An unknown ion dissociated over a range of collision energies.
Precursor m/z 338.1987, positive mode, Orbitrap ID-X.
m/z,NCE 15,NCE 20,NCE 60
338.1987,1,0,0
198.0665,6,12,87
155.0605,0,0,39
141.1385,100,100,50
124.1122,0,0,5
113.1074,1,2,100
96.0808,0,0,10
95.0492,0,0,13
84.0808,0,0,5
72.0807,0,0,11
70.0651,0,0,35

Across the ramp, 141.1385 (C8H17N2+) is the base peak at the low end and 113.1074 (C6H13N2+) at the high end.
Which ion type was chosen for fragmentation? [M+H]+
Label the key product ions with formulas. 198.0665 C11H8N3O+; 155.0605 C10H7N2+; 141.1385 C8H17N2+; 113.1074 C6H13N2+; 96.0808 C6H10N+; 72.0807 C4H10N+; 70.0651 C4H8N+
Which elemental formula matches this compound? C19H23N5O
2D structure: O=C(Nc1ccc(-c2ccccc2)nn1)N1CCC(N2CCCC2)C1
